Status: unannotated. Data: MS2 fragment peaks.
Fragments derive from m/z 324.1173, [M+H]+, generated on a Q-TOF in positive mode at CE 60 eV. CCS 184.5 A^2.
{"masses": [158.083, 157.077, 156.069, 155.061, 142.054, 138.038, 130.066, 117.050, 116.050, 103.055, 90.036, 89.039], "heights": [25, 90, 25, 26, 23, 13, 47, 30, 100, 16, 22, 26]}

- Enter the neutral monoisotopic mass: 323.1092
- What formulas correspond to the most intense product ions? 157.077 C10H9N2+; 155.061 C10H7N2+; 89.039 C7H5+
- m/z 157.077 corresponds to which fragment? C10H9N2+
- Formula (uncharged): C18H17N3OS
- What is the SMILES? CSc1ccc(NC(=O)c2cccc(-n3ccc(C)n3)c2)cc1
